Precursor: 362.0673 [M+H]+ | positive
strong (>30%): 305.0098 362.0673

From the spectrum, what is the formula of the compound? C15H12ClF4N3O
Assign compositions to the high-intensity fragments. 305.0098 C12H6ClF4N2O+
To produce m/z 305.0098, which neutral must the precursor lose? C3H7N
Top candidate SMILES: c1(C(F)(F)F)cn(C)c(-c2cc(C(=O)NC3CC3)c(Cl)cc2F)n1
Annotated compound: 2-chloro-N-cyclopropyl-4-fluoro-5-[1-methyl-4-(trifluoromethyl)-1H-imidazol-2-yl]benzamide
Instrument: Orbitrap ID-X
Which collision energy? NCE 20
